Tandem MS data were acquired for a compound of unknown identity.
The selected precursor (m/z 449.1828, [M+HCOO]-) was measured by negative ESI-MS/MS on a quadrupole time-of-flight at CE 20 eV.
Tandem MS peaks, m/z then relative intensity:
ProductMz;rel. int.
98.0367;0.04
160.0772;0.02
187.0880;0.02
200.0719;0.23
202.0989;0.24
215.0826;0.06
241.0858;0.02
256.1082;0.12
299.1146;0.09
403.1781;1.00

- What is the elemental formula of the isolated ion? C24H25N4O5-
- Which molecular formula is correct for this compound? C23H24N4O3
- Moieties: amide; lactam; benzene ring
- Inferred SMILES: C1(c2nc(CC(=O)NCCc3ccccc3)no2)CC(=O)N(Cc2ccccc2)C1
- Proper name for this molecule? 2-[5-(1-benzyl-5-oxopyrrolidin-3-yl)-1,2,4-oxadiazol-3-yl]-N-(2-phenylethyl)acetamide
